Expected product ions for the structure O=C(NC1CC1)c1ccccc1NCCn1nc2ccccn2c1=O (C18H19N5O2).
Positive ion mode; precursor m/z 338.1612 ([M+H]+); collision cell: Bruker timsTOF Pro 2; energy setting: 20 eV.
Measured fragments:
| peak_mz | Abund |
| --- | --- |
| 187.0507 | 100 |
| 281.1036 | 73 |
| 263.0931 | 32 |
| 160.0512 | 17 |
| 338.1611 | 15 |
| 238.0977 | 9 |
| 255.1245 | 7 |
| 220.0871 | 4 |
| 136.0511 | 3 |
| 144.0445 | 2 |
